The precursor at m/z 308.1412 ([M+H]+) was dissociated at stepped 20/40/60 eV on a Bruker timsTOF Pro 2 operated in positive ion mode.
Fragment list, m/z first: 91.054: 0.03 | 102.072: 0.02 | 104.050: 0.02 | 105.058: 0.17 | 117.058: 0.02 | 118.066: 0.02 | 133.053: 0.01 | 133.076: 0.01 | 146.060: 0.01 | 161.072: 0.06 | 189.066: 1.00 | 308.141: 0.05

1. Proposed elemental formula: C15H18FN3O3
2. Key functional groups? amide; alcohol; urea; benzene ring; pyrrolidine
3. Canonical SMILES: O=C1NCCN1c1ccc(C(=O)N2CC(F)CC2CO)cc1
